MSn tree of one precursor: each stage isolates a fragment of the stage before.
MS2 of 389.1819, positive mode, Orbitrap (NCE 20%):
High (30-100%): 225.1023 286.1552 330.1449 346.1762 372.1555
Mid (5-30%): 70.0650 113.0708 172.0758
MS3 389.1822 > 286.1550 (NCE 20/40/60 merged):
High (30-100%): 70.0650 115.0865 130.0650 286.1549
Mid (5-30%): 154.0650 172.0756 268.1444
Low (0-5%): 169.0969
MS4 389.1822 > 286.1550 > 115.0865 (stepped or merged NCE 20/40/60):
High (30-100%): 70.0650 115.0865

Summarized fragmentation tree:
C19H25N4O5+ -(C3H5NO3)-> C16H20N3O2+ -(C11H9NO)-> C5H11N2O+
Q: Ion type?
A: [M+H]+
Q: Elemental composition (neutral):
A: C19H24N4O5
Q: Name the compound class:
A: Carboxylic acids and derivatives / Amino acids, peptides, and analogues
Q: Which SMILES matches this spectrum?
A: CC(=O)c1cn(CCC(=O)NC(CCCNC(N)=O)C(=O)O)c2ccccc12
